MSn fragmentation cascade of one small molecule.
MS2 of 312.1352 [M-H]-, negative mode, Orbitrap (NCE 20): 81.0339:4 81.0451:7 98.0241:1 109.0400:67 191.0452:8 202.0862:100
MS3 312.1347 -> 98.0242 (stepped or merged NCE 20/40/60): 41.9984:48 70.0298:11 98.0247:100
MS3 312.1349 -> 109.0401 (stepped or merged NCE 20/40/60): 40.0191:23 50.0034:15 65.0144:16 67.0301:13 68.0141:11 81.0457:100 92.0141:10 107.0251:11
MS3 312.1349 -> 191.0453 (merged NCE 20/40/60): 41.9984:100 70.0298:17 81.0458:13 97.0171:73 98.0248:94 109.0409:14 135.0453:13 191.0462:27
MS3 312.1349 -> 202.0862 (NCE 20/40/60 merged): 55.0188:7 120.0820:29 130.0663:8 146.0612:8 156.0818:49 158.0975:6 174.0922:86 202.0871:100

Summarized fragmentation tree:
C17H18N3O3- -(C13H14N2O)-> C4H4NO2-
C17H18N3O3- -(C12H13NO2)-> C5H5N2O-
C17H18N3O3- -(C8H11N)-> C9H7N2O3-
C17H18N3O3- -(C5H6N2O)-> C12H12NO2-
{"formula": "C17H19N3O3", "smiles": "Cc1ccc(NC(=O)CCC(=O)NN=Cc2ccco2)c(C)c1"}
